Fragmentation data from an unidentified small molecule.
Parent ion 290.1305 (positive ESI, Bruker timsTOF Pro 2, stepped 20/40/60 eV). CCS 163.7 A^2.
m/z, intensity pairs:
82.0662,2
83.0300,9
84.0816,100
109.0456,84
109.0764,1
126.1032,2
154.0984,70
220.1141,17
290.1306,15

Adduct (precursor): [M+H]+
Proposed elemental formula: C15H16FN3O2
What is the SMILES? O=C(Cc1cccc(F)c1)N1CCCCC1c1ncon1
